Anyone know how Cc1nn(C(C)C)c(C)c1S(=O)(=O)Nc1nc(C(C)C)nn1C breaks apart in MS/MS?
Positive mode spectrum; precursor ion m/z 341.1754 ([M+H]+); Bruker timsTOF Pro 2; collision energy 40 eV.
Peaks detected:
dominant (>30%): 97.076 [C5H9N2+] 139.098 [C6H11N4+] 140.106 141.114 [C6H13N4+] 159.023 203.061. intermediate (5-30%): 95.061 [C5H7N2+] 111.056 112.087 [C5H10N3+] 125.083 [C5H9N4+] 139.123 [C8H15N2+] 201.070 [C8H13N2O2S+] 299.129 [C11H19N6O2S+]. minor (<5%): 99.067 [C3H7N4+] 111.066 143.027 [C5H7N2OS+].
